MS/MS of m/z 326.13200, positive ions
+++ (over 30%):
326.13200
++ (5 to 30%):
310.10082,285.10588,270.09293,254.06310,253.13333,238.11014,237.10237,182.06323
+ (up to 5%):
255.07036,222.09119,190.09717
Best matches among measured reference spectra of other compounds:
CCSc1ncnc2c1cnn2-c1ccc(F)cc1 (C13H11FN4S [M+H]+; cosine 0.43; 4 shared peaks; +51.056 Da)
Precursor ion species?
[M+H]+
MONOISOTOPIC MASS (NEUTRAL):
325.1249
What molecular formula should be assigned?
C18H19N3OS
Putative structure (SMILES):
CNc1nc(-c2ccccc2)c(-c2ncc(C)c(OC)c2C)s1
Instrument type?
Orbitrap ID-X
Energy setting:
stepped or merged NCE 20/45/60
